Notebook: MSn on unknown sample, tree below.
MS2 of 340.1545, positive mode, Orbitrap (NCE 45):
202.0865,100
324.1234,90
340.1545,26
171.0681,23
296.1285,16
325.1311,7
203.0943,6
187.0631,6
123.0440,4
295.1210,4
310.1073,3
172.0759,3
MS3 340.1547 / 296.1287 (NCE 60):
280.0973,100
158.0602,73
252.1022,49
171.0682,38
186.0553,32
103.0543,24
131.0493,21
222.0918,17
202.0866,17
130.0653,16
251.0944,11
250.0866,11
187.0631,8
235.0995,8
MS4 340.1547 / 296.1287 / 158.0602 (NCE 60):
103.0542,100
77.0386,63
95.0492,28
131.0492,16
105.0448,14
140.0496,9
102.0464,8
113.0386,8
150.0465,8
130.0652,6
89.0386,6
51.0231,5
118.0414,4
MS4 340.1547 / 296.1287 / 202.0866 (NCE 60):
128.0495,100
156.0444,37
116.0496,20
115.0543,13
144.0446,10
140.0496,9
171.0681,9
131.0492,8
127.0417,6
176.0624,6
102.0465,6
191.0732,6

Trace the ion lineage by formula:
C20H22NO4+, minus C2H4O gives C18H18NO3+, minus C8H10O2 gives C10H8NO+
C20H22NO4+, minus C2H4O gives C18H18NO3+, minus C6H6O gives C12H12NO2+
Adduct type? [M+H]+. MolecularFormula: C20H21NO4. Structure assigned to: papaverine. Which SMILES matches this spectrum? COc1ccc(Cc2nccc3cc(OC)c(OC)cc23)cc1OC. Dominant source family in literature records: Papaveraceae.
